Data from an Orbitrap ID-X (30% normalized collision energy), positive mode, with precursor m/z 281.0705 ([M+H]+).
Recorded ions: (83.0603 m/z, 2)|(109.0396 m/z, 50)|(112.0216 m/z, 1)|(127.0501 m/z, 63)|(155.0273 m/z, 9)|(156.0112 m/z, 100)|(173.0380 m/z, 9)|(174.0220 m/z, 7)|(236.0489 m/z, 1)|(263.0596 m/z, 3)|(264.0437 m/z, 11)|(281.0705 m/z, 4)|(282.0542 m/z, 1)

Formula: C11H12N4O3S. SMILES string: Cc1cc(C(=O)NCc2nc(C)c(C(=O)O)s2)n[nH]1. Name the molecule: 4-methyl-2-{[(5-methyl-1H-pyrazol-3-yl)formamido]methyl}-1,3-thiazole-5-carboxylic acid.
